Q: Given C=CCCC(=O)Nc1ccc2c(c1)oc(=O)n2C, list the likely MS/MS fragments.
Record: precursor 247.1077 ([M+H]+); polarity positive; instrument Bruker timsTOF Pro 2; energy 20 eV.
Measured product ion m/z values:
strong (>30%): 163.051 [C8H7N2O2+] 247.108 [C13H15N2O3+]
medium (5-30%): 191.046 [C9H7N2O3+] 165.065 [C8H9N2O2+]
weak (<5%): 205.098 [C11H13N2O2+] 203.118 [C12H15N2O+] 121.077 [C7H9N2+]
CCS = 158.4
